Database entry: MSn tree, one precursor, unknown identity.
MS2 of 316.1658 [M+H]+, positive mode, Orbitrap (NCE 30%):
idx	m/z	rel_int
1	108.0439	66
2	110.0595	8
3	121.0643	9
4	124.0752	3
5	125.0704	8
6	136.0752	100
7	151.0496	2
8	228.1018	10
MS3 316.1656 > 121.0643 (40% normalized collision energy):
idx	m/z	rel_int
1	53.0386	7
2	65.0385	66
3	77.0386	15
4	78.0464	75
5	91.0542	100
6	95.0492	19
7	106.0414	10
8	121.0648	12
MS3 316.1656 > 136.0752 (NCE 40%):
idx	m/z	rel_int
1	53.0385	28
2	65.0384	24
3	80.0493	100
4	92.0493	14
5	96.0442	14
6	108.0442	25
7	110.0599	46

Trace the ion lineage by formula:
C17H22N3O3+ -(C9H13N3O2)-> C8H9O+
C17H22N3O3+ -(C9H12N2O2)-> C8H10NO+
Question: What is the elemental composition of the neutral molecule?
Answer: C17H21N3O3
Question: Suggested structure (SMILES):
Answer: CCOc1ncccc1CNC(=O)NCc1cccc(OC)c1
Question: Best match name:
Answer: 3-[(2-ETHOXYPYRIDIN-3-YL)METHYL]-1-[(3-METHOXYPHENYL)METHYL]UREA
